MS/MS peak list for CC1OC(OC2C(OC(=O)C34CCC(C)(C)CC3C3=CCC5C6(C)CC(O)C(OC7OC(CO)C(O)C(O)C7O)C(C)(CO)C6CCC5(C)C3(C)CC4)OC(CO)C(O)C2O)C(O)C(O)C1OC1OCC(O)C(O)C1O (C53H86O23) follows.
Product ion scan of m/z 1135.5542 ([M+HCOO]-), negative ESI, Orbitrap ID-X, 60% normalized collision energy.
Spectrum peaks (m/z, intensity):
59.013, 28 <C2H3O2-> | 71.013, 92 <C3H3O2-> | 73.029, 58 <C3H5O2-> | 83.013, 15 <C4H3O2-> | 85.029, 94 <C4H5O2-> | 87.008, 37 <C3H3O3-> | 87.045, 18 <C4H7O2-> | 89.024, 35 <C3H5O3-> | 99.045, 15 <C5H7O2-> | 101.024, 88 <C4H5O3-> | 113.024, 35 <C5H5O3-> | 115.040, 25 <C5H7O3-> | 131.034, 32 <C5H7O4-> | 143.034, 14 <C6H7O4-> | 487.344, 17 | 649.397, 100
